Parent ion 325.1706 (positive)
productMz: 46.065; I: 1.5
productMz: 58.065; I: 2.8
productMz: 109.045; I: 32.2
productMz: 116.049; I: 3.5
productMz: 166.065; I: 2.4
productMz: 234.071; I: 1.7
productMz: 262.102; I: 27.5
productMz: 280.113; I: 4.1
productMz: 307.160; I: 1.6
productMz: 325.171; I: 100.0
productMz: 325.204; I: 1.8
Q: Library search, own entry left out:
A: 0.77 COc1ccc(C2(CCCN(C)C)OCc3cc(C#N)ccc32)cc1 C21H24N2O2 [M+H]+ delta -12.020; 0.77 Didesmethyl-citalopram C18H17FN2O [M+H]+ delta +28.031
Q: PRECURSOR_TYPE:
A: [M+H]+
Q: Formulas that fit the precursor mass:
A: C20H21FN2O (-1.4 ppm), C14H29ClN2O2S (-1.6 ppm), C23H20N2 (+2.1 ppm), C15H21F5N2 (+2.6 ppm); 17 CHNOPSFCl formulas within 5 ppm
Q: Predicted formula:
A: C20H21FN2O
Q: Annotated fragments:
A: 280.113 C18H15FNO+, 262.102 C18H13FN+, 109.045 C7H6F+
Q: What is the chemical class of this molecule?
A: Phenylbutylamines
Q: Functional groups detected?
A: tertiary amine, nitrile, benzene ring, aryl fluoride
Q: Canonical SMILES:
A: CN(C)CCCC1(c2ccc(F)cc2)OCc2cc(C#N)ccc21
Q: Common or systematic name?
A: Escitalopram
Q: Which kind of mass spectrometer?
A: Orbitrap ID-X
Q: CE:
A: 20% (normalized)
